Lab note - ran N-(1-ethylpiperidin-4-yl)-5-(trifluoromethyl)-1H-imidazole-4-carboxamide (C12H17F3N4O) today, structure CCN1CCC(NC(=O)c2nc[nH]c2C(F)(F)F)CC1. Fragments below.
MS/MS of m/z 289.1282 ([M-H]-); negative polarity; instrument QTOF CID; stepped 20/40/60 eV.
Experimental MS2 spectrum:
       m/z  intensity
   115.011      0.022
   119.025      0.090
   132.033      0.021
   135.017      0.144
   138.011      0.543
   139.031      0.197
   172.051      0.100
   192.058      0.243
   229.109      0.037
   249.116      0.258
   269.122      0.308
   289.128      1.000
